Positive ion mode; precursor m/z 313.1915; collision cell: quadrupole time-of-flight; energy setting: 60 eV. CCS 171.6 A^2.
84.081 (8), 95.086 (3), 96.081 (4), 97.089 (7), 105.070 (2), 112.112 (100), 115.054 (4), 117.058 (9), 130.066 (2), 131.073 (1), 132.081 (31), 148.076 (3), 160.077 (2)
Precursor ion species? [M+H-H2O]+. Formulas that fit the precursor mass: C19H26N2O3 (+1.3 ppm), C9H27FN8O2S (-4.2 ppm), C14H26F4N2O2 (+5.3 ppm); 25 CHNOPSFCl formulas within 10 ppm. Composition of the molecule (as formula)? C19H26N2O3. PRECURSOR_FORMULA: C19H25N2O2+. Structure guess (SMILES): CC(C)(O)C1CCCN1C(=O)CCN1C(=O)CCc2ccccc21.
